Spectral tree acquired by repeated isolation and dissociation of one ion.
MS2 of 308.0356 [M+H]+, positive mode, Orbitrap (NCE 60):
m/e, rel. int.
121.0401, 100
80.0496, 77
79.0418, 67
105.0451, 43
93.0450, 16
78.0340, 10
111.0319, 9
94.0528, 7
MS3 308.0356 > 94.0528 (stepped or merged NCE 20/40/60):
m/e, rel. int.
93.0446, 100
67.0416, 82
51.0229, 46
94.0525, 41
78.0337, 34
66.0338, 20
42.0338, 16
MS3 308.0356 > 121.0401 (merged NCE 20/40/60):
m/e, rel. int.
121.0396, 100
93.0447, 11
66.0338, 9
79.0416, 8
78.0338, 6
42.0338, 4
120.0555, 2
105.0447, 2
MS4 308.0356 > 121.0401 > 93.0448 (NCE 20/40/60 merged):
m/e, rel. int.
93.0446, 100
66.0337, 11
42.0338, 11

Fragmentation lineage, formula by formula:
C14H12Cl2N3O+ -(C9H6Cl2NO)-> C5H6N2+
C14H12Cl2N3O+ -(C8H7Cl2N)-> C6H5N2O+ -(CO)-> C5H5N2+
{"formula": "C14H11Cl2N3O", "smiles": "CC(=NNC(=O)c1ccncc1)c1ccc(Cl)c(Cl)c1"}
